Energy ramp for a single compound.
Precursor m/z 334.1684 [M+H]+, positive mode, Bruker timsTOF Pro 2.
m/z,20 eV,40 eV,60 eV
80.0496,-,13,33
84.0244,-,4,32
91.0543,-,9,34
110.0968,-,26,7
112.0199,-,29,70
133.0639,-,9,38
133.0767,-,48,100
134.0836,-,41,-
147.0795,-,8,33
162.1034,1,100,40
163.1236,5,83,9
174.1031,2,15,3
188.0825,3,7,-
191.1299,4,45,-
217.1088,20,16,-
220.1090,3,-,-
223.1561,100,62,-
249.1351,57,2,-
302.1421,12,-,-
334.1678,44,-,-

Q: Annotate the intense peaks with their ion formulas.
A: 302.1421 C15H17FN5O+; 249.1351 C12H17N4O2+; 217.1088 C11H13N4O+; 174.1031 C10H12N3+; 112.0199 C5H3FNO+; 110.0968 C7H12N+; 91.0543 C7H7+; 84.0244 C4H3FN+
Q: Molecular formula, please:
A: C16H20FN5O2
Q: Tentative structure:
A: COCc1n[nH]c(C2CN(C(=O)c3cc(F)c[nH]3)CC2C2CC2)n1
